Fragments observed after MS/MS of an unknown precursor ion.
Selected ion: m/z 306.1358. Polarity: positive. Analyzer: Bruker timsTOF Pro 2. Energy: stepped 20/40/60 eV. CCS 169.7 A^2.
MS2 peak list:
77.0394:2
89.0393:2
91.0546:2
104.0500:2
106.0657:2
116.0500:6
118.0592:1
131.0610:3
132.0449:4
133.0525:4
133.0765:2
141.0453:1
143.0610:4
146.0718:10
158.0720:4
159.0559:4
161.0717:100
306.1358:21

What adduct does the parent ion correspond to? [M+H]+. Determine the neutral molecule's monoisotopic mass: 305.1277. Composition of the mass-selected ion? C17H16N5O+. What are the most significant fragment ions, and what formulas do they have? 161.0717 C9H9N2O+, 146.0718 C8H8N3+, 116.0500 C8H6N+. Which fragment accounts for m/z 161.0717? C9H9N2O+. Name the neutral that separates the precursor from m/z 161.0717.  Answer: C8H7N3. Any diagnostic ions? 77.0394 = phenyl. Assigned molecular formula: C17H15N5O. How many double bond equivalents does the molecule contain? 13. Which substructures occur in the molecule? lactam; aniline nitrogen; benzene ring. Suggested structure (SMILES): O=C1NCc2cccc(NCc3ncnn3-c3ccccc3)c21.
